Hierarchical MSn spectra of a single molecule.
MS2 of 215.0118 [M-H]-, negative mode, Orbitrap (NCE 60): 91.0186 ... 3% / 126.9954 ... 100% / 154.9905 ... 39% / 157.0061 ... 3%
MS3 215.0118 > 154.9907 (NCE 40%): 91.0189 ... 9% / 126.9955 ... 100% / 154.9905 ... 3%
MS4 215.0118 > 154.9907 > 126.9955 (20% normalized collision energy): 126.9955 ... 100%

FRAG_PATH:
C9H8ClO4- -(C2H4O2)-> C7H4ClO2- -(CO)-> C6H4ClO-
{"formula": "C9H9ClO4", "class": "Benzene and substituted derivatives / Phenoxyacetic acid derivatives", "smiles": "O=C(O)COc1ccc(Cl)cc1CO", "name": "Cloxyfonac"}
